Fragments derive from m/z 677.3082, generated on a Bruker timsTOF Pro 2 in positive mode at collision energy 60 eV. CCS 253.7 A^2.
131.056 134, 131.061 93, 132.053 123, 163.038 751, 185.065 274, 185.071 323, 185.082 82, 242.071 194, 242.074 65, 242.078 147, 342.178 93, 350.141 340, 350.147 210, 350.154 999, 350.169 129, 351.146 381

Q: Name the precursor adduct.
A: [2M+Na]+
Q: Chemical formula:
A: C18H21N3O3
Q: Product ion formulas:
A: 350.147 C18H21N3NaO3+; 185.071 C11H9N2O+; 131.061 C8H7N2+
Q: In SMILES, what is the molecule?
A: COc1cc(C(=O)NCCC(=O)Nc2ccc(C)cn2)ccc1C
Q: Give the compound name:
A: 3-[(3-methoxy-4-methylphenyl)formamido]-N-(5-methylpyridin-2-yl)propanamide
